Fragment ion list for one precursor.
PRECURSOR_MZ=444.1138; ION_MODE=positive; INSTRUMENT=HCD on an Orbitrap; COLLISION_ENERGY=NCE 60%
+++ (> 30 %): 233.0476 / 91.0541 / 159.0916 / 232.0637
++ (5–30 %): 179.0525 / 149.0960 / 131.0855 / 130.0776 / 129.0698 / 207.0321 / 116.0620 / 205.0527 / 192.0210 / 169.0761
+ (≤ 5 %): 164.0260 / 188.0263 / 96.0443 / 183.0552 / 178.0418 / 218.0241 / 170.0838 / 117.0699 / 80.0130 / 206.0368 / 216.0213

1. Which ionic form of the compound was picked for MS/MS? [M+H]+
2. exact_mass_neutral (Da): 443.1070
3. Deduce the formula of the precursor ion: C22H23ClN3O3S+
4. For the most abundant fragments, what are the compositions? 233.0476 C12H10ClN2O+; 232.0637 C12H11ClN3+; 179.0525 C10H11OS+; 159.0916 C10H11N2+; 91.0541 C7H7+
5. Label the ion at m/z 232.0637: C12H11ClN3+
6. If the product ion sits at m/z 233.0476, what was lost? C10H13NO2S
7. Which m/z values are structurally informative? 91.0541 = benzyl/tropylium
8. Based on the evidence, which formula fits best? C22H22ClN3O3S
9. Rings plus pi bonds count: 13
10. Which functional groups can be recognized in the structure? sulfonamide; benzene ring; aryl chloride
11. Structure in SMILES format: c1(Cl)ccc(-c2ccc(=O)n(CCNS(=O)(=O)c3ccc4c(c3)CCCC4)n2)cc1
